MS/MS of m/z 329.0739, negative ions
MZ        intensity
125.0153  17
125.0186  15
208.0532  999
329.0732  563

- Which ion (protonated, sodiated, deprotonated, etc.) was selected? [M-H]-
- Monoisotopic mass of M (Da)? 330.0805
- Provide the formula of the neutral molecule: C14H19ClN2O3S
- Functional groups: amide; sulfonamide; benzene ring; aryl chloride
- SMILES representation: C1CC1N(CCNS(C)(=O)=O)C(=O)c1ccc(C)cc1Cl
- Instrument: Bruker timsTOF Pro 2
- Collision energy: 20 eV
- CCS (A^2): 175.6
